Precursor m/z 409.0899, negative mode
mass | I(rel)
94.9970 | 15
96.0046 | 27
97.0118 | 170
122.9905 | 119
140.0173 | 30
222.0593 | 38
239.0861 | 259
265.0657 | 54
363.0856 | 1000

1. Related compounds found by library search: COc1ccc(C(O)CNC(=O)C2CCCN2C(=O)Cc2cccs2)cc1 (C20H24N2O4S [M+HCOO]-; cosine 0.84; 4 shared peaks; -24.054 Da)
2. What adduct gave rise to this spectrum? [M+HCOO]-
3. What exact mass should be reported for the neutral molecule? 364.0915
4. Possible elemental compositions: C17H20N2O3S2 (+0.4 ppm), C8H19Cl2FN8O3 (-6.7 ppm), C14H15F3N2O6 (+9.5 ppm); 133 CHNOPSFCl formulas within 10 ppm
5. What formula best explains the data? C17H20N2O3S2
6. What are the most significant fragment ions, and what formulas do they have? 363.0856 C17H19N2O3S2-, 239.0861 C11H15N2O2S-, 97.0118 C5H5S-
7. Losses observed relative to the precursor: CH2O2 (formic acid from the adduct) to 363.0856
8. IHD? 9
9. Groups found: amide, morpholine, thiophene
10. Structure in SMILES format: C(=O)(Cc1cccs1)NCC1CN(C(=O)Cc2cccs2)CCO1
11. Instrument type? Bruker timsTOF Pro 2
12. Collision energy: 20/40/60 eV combined
13. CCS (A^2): 191.5
